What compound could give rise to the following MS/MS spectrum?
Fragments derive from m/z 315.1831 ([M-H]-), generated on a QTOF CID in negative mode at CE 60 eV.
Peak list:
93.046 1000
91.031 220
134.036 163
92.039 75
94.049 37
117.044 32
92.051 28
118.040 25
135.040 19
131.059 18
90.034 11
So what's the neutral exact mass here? 316.1899. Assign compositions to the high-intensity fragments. 134.036 C6H4N3O-; 117.044 C7H5N2-; 93.046 C5H5N2-; 92.039 C5H4N2-; 91.031 C5H3N2-. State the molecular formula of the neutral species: C17H24N4O2. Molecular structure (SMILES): C=CCNC(=O)c1ccc(NC2CC(=O)N(C(C)(C)C)C2)nc1.
